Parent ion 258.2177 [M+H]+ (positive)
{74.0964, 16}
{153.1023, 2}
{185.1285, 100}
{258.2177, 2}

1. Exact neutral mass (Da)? 257.2103
2. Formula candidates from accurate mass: C13H27N3O2 (+0.4 ppm)
3. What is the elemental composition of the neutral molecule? C13H27N3O2
4. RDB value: 2
5. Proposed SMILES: N(CC)(CC)C(=O)NCC1(COC)CCNCC1
6. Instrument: Orbitrap ID-X
7. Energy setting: NCE 20%
